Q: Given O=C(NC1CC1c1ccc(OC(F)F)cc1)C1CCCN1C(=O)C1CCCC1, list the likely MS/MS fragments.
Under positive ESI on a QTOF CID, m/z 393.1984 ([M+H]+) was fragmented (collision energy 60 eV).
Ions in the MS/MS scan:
* 70.066=100 C4H8N+
* 69.071=15 C5H9+
* 97.065=12 C6H9O+
* 115.056=4
* 133.066=4
Collision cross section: 205.2
